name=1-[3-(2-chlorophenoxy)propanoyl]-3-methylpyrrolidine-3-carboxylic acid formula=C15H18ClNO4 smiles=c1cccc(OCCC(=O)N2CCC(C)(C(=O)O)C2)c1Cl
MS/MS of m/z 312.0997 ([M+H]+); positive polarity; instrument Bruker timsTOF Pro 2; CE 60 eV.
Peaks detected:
Peak: 156.103 / 6.5 <C8H14NO2+>;
Peak: 141.011 / 11.6 <C7H6ClO+>;
Peak: 139.007 / 3.3;
Peak: 128.072 / 3.0 <C6H10NO2+>;
Peak: 113.016 / 18.6 <C6H6Cl+>;
Peak: 112.077 / 5.8 <C6H10NO+>;
Peak: 111.000 / 41.1 <C6H4Cl+>;
Peak: 110.097 / 5.9 <C7H12N+>;
Peak: 110.060 / 2.1 <C6H8NO+>;
Peak: 92.050 / 3.1 <C6H6N+>;
Peak: 85.066 / 2.3 <C5H9O+>;
Peak: 84.081 / 100.0 <C5H10N+>;
Peak: 82.066 / 18.1 <C5H8N+>;
Peak: 77.039 / 14.6 <C6H5+>;
Peak: 75.023 / 4.0 <C6H3+>;
Peak: 68.050 / 2.3 <C4H6N+>
CCS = 170.7
